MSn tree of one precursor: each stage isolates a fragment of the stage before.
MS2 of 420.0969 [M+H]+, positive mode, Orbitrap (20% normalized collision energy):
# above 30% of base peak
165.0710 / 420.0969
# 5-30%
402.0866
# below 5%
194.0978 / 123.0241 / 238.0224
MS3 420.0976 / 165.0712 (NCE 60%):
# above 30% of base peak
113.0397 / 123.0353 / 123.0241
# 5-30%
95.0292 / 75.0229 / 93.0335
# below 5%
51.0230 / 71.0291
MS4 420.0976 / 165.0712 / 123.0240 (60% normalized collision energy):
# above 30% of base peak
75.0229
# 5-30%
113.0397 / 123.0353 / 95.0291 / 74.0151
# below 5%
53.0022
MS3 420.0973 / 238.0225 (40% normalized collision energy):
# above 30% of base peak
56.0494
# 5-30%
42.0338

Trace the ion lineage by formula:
C21H24BrFNO2+, minus C11H14BrNO gives C10H10FO+, minus C3H6 gives C7H4FO+
C21H24BrFNO2+, minus C10H11FO2 gives C11H13BrN+
Q: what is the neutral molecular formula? C21H23BrFNO2
What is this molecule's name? bromperidol
Structure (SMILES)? C1CC(O)(c2ccc(Br)cc2)CCN1CCCC(=O)c1ccc(F)cc1
